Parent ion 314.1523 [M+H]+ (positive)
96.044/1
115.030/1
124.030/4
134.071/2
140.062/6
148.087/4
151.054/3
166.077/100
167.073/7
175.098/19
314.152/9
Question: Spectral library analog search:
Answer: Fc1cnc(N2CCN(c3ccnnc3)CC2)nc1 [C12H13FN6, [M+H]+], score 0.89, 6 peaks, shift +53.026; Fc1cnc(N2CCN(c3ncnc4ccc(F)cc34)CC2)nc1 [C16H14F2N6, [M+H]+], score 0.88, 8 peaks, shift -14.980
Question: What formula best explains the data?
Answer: C15H16FN7
Question: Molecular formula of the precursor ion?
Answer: C15H17FN7+
Question: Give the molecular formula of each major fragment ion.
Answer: 175.098 C9H11N4+; 167.073 C7H8FN4+; 166.077 C8H9FN3+
Question: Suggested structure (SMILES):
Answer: Cc1cc(N2CCN(c3ncc(F)cn3)CC2)n2nccc2n1
Question: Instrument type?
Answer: Orbitrap ID-X
Question: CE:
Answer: NCE 45
